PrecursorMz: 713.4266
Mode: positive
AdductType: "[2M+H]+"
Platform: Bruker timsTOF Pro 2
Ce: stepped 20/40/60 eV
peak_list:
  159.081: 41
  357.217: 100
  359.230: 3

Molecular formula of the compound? C21H28N2O3. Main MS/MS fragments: 357.217 C21H29N2O3+, 159.081 C11H11O+. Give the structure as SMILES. c1cc(C(=O)N2CCC(C3OCCC3C(N)=O)CC2)cc2c1CCCC2.
